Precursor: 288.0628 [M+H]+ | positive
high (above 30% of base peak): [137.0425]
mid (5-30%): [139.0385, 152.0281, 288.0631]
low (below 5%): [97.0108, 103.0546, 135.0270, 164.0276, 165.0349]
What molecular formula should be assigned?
C14H13N3S2
Fragment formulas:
152.0281 C6H6N3S+, 137.0425 C8H9S+
Q: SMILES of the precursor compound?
c1csc(C(Nc2ncnc3sccc23)C2CC2)c1
MS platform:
Bruker timsTOF Pro 2
Energy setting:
20 eV
CCS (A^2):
167.0
